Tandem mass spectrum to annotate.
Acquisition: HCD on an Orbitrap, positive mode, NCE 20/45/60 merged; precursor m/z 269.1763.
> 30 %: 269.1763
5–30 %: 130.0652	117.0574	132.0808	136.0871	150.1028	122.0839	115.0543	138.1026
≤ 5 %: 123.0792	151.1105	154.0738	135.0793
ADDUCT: [M+H]+
FORMULA: C16H20N4
SMILES: CC(C)c1cc(N2CCCC2c2cccnc2)ncn1
